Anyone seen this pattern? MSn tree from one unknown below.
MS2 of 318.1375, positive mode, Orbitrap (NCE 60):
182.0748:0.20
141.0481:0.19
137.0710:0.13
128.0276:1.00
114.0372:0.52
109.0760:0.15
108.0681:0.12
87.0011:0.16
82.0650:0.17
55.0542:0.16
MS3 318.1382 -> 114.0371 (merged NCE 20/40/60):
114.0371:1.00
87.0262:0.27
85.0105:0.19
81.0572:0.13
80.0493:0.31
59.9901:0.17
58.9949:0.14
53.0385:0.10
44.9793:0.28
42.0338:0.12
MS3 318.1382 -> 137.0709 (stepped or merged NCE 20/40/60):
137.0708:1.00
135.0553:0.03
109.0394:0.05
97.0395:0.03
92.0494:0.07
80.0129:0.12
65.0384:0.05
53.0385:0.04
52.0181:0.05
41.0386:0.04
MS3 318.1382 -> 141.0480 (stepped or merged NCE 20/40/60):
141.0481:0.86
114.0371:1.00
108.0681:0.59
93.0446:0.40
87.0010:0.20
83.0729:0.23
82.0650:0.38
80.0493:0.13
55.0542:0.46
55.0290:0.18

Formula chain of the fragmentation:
C15H20N5OS+ -(C8H11N3S)-> C7H9N2O+
C15H20N5OS+ -(C9H11N3O)-> C6H9N2S+
- Note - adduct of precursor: [M+H]+
- Provide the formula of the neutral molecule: C15H19N5OS
- Annotated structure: Cc1nsc(N2CCC(COc3ccc(C4CC4)nn3)C2)n1
